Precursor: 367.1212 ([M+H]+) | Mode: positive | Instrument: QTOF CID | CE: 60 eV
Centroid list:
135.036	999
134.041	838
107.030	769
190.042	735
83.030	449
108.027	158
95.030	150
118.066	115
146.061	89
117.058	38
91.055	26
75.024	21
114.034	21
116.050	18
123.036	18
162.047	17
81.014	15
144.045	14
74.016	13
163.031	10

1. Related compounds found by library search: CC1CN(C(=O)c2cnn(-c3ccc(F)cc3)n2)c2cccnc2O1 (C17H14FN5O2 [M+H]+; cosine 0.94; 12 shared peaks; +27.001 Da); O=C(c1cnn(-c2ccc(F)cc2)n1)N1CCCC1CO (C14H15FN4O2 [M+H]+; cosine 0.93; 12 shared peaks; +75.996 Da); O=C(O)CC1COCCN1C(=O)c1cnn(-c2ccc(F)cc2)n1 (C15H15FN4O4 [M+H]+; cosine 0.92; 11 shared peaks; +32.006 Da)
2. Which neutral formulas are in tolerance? C16H24F2O3S2 (+1.2 ppm), C13H23ClN4O4S (+2.9 ppm), C19H15FN4O3 (+3.0 ppm), C15H14N10S (+4.3 ppm); 124 CHNOPSFCl formulas within 10 ppm
3. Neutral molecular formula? C19H15FN4O3
4. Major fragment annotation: 190.042 C9H5FN3O+, 118.066 C8H8N+, 95.030 C6H4F+
5. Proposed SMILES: COC(=O)c1ccc2c(c1)CCN2C(=O)c1cnn(-c2ccc(F)cc2)n1
